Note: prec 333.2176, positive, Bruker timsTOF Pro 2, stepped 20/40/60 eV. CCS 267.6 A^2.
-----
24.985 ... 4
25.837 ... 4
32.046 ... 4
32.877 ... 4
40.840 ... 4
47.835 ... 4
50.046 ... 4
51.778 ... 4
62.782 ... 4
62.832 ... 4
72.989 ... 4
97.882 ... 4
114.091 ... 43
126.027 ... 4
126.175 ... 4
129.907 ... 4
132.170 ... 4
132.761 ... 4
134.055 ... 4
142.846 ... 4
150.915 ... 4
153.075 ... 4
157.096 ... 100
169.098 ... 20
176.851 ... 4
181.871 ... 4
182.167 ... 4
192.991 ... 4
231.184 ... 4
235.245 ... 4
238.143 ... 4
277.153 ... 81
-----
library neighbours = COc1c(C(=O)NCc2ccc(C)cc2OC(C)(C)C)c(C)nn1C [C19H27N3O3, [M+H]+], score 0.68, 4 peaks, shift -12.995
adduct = [M+H]+
formula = C19H28N2O3
neutral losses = C4H8 (butene) to 277.153
rdbe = 7
smiles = Cc1ccc(CNC(=O)N2CCC23CCOC3)c(OC(C)(C)C)c1
